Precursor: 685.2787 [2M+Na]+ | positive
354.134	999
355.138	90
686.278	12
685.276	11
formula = C16H18FN5O2
precursor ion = C32H36F2N10NaO4+
instrument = Bruker timsTOF Pro 2
collision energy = 20 eV
ccs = 272.0
